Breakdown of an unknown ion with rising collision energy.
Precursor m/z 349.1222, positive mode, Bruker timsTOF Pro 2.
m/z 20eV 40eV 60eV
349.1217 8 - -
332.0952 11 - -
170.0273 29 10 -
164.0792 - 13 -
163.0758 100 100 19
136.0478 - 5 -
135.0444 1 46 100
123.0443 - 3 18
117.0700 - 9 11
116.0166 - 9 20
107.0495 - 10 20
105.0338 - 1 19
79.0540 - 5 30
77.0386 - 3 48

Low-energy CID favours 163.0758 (C10H11O2+), whereas high-energy CID favours 135.0444 (C8H7O2+).
What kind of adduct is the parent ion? [M+H]+. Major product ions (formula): 332.0952 C17H18NO4S+, 170.0273 C7H8NO2S+, 163.0758 C10H11O2+, 135.0444 C8H7O2+, 123.0443 C7H7O2+, 117.0700 C9H9+, 116.0166 C4H6NOS+, 107.0495 C7H7O+. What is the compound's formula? C17H20N2O4S. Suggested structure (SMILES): Cc1csc(=O)n1CCC(=O)NCc1cccc2c1OCCCO2. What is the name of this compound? N-[(3,4-dihydro-2H-1,5-benzodioxepin-6-yl)methyl]-3-(4-methyl-2-oxo-2,3-dihydro-1,3-thiazol-3-yl)propanamide.
